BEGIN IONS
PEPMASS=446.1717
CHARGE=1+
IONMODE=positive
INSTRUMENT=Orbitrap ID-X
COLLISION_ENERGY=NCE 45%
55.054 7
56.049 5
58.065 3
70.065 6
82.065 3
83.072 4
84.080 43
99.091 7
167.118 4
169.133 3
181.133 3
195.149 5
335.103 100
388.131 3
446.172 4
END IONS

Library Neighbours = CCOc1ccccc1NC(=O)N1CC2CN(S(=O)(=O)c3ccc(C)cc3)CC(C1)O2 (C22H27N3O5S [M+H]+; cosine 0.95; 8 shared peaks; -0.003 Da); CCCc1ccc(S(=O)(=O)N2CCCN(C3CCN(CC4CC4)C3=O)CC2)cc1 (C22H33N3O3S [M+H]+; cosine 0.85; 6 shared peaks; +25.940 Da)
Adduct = [M+H]+
Formula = C20H26F3N3O3S
Diagnostic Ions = 70.065 = pyrrolinium (proline/pyrrolidine immonium)
Groups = lactam; tertiary amine; sulfonamide; benzene ring; trifluoromethyl
Smiles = O=C1C(N2CCCN(S(=O)(=O)c3ccccc3C(F)(F)F)CC2)CCN1CC1CC1
